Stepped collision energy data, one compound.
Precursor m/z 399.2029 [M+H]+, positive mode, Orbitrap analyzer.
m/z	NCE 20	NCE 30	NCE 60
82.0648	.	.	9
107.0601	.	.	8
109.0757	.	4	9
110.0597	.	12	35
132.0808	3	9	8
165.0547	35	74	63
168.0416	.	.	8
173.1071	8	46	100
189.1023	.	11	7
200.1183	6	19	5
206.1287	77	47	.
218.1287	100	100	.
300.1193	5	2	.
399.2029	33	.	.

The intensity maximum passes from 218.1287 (C12H16N3O+) at low energy to 173.1071 (C11H13N2+) at high energy.
fragments	218.1287 C12H16N3O+, 206.1287 C11H16N3O+, 200.1183 C12H14N3+, 189.1023 C11H13N2O+, 173.1071 C11H13N2+, 165.0547 C9H9O3+, 110.0597 C6H8NO+
formula	C21H26N4O4
smiles	COc1cccc(OC)c1C(=O)NCc1cccnc1N1CCC(C(N)=O)CC1
